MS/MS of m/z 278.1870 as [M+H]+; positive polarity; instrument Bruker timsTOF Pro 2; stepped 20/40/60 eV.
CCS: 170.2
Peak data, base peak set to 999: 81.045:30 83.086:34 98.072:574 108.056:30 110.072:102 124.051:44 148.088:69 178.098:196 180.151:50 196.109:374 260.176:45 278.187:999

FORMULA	C15H23N3O2
SMILES	Cc1cc(NC(=O)C2CCOC2)nn1C1CCCCC1
